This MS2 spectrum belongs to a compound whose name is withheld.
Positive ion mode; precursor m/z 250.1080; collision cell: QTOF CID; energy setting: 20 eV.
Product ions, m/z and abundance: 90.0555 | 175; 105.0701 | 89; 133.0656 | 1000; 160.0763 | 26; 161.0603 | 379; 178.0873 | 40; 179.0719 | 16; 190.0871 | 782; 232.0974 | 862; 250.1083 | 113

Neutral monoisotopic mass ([M+H]+): 250.1080 - 1.0073 = 249.1007 Da
Candidate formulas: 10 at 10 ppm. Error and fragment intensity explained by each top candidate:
C13H15NO4 +2.5 ppm, 100%
C11H17F2NOS +3.3 ppm, 28%
C8H16ClN5O2 +5.9 ppm, 97%
C7H16N5O3P +6.6 ppm, 100%
C11H12FN5O -7.5 ppm, 33%
Candidate C13H15NO4 preferred (+2.5 ppm, RDBE 7); candidates such as C7H16N5O3P achieve the same coverage only with more heteroatom kinds.
Observed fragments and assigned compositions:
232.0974 C13H14NO3+, loss of water (H2O)
190.0871 C11H12NO2+, loss of acetic acid (C2H4O2)
161.0603 C10H9O2+, loss of C3H7NO2
133.0656 C9H9O+, loss of C4H7NO3
90.0555 C3H8NO2+, loss of C10H8O2
ID: O=C(O)CCNC(=O)C1COc2ccccc2C1  FORMULA: C13H15NO4
